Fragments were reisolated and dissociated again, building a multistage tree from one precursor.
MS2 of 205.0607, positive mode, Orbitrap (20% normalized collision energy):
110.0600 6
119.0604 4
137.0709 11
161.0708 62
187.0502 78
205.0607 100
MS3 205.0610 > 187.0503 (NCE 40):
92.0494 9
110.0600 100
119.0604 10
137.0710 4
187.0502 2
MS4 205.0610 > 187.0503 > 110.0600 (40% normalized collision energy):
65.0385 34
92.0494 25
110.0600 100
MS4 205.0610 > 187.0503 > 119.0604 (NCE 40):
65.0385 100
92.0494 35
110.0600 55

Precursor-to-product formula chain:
C10H9N2O3+ -(H2O)-> C10H7N2O2+ -(C3O2)-> C7H7N2+
ADDUCT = [M+H]+
FORMULA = C10H8N2O3
SMILES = Cc1ccn2c(=O)c(C(=O)O)cnc2c1
